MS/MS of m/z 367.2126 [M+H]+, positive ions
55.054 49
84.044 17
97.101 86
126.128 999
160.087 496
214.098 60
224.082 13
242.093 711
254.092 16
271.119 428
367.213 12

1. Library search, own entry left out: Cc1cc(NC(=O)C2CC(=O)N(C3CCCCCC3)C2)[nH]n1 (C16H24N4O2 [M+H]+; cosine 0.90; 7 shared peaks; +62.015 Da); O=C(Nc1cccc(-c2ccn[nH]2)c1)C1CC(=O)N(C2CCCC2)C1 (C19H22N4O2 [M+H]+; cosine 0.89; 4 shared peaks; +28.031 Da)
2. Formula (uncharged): C21H26N4O2
3. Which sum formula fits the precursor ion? C21H27N4O2+
4. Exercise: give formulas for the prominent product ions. 271.119 C14H15N4O2+, 242.093 C13H12N3O2+, 214.098 C12H12N3O+, 160.087 C9H10N3+, 126.128 C8H16N+, 97.101 C7H13+, 55.054 C4H7+
5. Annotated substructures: amide; lactam; benzene ring; pyrazole
6. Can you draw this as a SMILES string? CC1CCC(N2CC(C(=O)Nc3cn[nH]c3-c3ccccc3)CC2=O)CC1
7. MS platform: Orbitrap ID-X
8. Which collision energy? NCE 30%
